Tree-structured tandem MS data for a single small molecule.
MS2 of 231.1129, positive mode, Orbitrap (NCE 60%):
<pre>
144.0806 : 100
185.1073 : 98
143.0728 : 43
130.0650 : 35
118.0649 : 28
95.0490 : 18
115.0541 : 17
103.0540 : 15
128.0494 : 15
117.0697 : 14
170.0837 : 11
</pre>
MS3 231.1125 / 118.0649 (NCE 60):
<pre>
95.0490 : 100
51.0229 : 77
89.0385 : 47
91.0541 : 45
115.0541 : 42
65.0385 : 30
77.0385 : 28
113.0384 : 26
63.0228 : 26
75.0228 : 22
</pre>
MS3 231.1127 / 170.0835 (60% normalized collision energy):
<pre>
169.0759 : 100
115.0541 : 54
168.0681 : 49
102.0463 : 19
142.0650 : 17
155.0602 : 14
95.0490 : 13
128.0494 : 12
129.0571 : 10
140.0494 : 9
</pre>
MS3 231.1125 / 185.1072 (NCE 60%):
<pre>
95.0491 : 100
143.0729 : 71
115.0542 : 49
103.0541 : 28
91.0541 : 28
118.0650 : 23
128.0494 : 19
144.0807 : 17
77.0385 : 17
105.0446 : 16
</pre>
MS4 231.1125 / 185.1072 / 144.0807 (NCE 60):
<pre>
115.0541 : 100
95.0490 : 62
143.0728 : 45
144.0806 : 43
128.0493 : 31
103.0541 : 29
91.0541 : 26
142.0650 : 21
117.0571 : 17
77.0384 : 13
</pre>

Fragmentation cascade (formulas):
C13H15N2O2+, minus C2H5O2 gives C11H10N2+
C13H15N2O2+, minus CH2O2 gives C12H13N2+, minus C2H3N gives C10H10N+
Determine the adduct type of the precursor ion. [M+H]+. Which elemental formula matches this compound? C13H14N2O2. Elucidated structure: Cc1nn(-c2ccccc2)c(C)c1CC(=O)O.
